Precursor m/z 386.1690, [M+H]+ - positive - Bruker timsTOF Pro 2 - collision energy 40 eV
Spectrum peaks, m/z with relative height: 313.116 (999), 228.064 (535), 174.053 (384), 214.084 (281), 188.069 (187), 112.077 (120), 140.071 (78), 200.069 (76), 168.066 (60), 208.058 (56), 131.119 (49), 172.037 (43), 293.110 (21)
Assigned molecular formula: C18H22F3N3O3. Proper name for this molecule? N-ethyl-2-(N-ethyl-1-{5-oxo-1-[3-(trifluoromethyl)phenyl]pyrrolidin-3-yl}formamido)acetamide. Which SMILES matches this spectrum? CCNC(=O)CN(CC)C(=O)C1CC(=O)N(c2cccc(C(F)(F)F)c2)C1.
